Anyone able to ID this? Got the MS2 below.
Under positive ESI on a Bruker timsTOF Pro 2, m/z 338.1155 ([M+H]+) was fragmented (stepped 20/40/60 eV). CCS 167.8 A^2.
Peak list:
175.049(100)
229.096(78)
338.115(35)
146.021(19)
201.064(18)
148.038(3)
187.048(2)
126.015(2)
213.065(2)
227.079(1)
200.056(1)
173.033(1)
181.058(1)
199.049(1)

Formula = C13H18F3N3O2S
Rdbe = 5
Groups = aniline nitrogen; sulfonamide; pyridine; piperidine; trifluoromethyl
Smiles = CN(C1CCN(c2cc(C(F)(F)F)ccn2)CC1)S(C)(=O)=O
